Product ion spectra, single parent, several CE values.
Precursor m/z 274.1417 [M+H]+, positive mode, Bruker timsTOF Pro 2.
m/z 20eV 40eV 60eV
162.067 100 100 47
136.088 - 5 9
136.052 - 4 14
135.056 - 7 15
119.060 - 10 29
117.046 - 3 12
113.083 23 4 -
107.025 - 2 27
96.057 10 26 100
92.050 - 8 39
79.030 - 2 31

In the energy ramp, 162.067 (C8H8N3O+) starts as the base peak and 96.057 (C4H6N3+) ends as it.
{"formula": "C12H15N7O", "smiles": "CC(NC(=O)Nc1ccc(C2CC2)nn1)c1nc[nH]n1", "name": "1-(6-cyclopropylpyridazin-3-yl)-3-[1-(1H-1,2,4-triazol-3-yl)ethyl]urea"}
